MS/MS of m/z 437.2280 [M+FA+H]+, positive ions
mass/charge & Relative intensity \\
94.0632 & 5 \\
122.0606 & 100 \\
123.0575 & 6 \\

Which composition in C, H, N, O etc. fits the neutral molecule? C22H26N6O. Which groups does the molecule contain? amide; tertiary amine; pyridine; piperidine. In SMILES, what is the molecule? Cc1cc(C(=O)NC2CCN(Cc3ccccn3)CC2)c(C)n1-c1cnccn1. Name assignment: 2,5-dimethyl-1-(pyrazin-2-yl)-N-{1-[(pyridin-2-yl)methyl]piperidin-4-yl}-1H-pyrrole-3-carboxamide. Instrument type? Bruker timsTOF Pro 2. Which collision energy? 40 eV. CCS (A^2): 208.7.
